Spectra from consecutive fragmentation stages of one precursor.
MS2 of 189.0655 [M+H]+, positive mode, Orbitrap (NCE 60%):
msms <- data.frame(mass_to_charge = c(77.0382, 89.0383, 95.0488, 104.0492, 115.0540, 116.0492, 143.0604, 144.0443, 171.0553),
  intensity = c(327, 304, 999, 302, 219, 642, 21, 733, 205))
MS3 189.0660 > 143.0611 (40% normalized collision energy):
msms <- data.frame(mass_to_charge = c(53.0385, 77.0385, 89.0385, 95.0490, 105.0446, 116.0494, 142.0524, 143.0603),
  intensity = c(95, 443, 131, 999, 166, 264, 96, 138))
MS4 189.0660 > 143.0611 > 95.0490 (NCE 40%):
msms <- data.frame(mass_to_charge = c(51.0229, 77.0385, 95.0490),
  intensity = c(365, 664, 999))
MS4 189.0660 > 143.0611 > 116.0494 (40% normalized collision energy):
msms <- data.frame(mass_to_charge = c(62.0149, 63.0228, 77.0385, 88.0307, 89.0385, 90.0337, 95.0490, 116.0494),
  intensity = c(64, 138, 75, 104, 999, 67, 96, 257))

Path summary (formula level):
C10H9N2O2+ -(CH2O2)-> C9H7N2+ -(CHN)-> C8H6N+
Q: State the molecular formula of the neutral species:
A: C10H8N2O2
Q: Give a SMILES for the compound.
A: O=C(O)c1cn[nH]c1-c1ccccc1
Q: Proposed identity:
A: 3-phenyl-1H-pyrazole-4-carboxylic acid
